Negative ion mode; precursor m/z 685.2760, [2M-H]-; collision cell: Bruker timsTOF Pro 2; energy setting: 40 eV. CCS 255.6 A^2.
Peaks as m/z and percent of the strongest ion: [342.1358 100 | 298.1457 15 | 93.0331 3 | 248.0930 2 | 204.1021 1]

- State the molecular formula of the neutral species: C19H21NO5
- Can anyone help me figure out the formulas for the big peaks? 342.1358 C19H20NO5-; 298.1457 C18H20NO3-; 93.0331 C6H5O-
- Give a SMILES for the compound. Cc1oc(C(=O)N2CCC(C)(C(=O)O)C2)cc1COc1ccccc1
